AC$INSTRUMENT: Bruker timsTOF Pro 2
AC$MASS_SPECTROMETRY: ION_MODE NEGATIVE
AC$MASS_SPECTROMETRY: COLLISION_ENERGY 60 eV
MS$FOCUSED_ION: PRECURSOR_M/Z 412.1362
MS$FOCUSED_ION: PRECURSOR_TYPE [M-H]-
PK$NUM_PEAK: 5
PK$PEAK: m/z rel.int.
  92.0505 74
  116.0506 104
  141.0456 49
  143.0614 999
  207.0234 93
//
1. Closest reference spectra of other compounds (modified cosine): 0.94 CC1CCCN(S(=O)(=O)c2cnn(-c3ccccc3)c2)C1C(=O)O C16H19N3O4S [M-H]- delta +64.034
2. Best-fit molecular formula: C21H23N3O4S
3. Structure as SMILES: c1ccc(-n2cc(S(=O)(=O)Nc3ccc(OCC4CCOCC4)cc3)cn2)cc1
